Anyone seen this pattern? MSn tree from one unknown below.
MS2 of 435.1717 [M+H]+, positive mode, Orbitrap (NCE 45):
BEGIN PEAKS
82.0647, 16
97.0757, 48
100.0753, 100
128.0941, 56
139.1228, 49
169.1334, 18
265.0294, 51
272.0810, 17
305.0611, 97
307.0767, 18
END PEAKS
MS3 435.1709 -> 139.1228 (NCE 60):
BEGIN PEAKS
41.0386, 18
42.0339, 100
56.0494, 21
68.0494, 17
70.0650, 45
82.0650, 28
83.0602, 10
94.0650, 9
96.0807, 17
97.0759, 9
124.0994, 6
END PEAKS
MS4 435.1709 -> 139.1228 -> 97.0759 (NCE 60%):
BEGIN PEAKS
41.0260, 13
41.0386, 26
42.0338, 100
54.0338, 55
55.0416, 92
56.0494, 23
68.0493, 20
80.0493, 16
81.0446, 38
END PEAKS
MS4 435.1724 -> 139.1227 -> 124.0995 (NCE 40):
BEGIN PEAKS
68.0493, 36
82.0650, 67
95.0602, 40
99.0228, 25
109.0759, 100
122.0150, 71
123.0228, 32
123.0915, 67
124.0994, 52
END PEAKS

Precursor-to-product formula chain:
C23H26F3N2OS+ -(C15H11F3OS)-> C8H15N2+ -(C3H6)-> C5H9N2+
C23H26F3N2OS+ -(C15H11F3OS)-> C8H15N2+ -(CH3)-> C7H12N2+
Q: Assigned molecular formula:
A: C23H25F3N2OS
Q: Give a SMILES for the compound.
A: OCCN1CCN(CCC=C2c3ccccc3Sc3ccc(C(F)(F)F)cc32)CC1
Q: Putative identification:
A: Flupenthixol
